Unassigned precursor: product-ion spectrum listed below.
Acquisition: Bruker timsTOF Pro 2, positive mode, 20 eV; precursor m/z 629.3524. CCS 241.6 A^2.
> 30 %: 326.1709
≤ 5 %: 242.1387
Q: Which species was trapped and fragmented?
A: [2M+Na]+
Q: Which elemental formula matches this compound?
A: C14H21N7O
Q: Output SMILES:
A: Cc1nc(C2(NCc3nnnn3C3CC3)CCCCC2)no1
